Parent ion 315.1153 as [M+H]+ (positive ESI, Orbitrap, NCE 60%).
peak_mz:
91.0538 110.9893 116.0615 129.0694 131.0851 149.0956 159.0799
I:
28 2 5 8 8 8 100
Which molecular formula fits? C17H18N2O2S
Annotated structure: CC(=O)c1sc(NC(=O)c2ccc3c(c2)CCCC3)nc1C
Exam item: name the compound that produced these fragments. N-(5-acetyl-4-methyl-1,3-thiazol-2-yl)-5,6,7,8-tetrahydronaphthalene-2-carboxamide
